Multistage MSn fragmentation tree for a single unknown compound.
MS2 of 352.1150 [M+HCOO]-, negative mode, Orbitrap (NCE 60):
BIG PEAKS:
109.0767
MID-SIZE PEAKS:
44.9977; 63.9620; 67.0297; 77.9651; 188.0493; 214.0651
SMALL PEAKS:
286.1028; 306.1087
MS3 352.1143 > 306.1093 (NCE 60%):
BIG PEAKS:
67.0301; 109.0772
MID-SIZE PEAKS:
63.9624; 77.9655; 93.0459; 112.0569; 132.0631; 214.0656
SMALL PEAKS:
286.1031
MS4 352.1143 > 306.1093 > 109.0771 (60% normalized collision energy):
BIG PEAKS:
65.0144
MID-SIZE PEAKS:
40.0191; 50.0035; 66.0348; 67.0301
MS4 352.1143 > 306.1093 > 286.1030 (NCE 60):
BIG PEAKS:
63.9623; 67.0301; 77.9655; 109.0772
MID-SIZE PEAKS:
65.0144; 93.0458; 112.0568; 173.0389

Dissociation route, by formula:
C13H20F2N3O4S- -(CH2O2)-> C12H18F2N3O2S- -(C6H9F2NO2S)-> C6H9N2-
C13H20F2N3O4S- -(CH2O2)-> C12H18F2N3O2S- -(FH)-> C12H17FN3O2S-
{"formula": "C12H19F2N3O2S", "smiles": "CC(C)n1cc(S(=O)(=O)NC2CCC(F)(F)CC2)cn1"}
